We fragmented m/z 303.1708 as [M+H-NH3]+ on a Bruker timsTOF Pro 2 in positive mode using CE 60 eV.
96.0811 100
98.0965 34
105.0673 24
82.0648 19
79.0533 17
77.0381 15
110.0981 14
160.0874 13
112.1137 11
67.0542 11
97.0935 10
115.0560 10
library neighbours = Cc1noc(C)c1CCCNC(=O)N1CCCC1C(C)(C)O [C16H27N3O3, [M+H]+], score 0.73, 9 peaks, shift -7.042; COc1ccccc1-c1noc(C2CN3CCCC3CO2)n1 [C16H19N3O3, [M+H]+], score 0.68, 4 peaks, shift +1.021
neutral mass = 319.1896
formula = C17H25N3O3
smiles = Cc1ccc(C)c(OC2CCN(CCC(=O)NC(N)=O)CC2)c1
